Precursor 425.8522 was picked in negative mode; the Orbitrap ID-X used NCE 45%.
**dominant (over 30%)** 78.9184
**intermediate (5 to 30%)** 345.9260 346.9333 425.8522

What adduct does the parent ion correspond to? [M-H]-. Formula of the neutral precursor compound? C15H8Br2ClNO2. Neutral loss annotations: Br (a bromine radical) to 346.9333, BrH (hydrogen bromide) to 345.9260. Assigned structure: O=C1Nc2ccc(Cl)cc2C1=Cc1cc(Br)c(O)c(Br)c1.
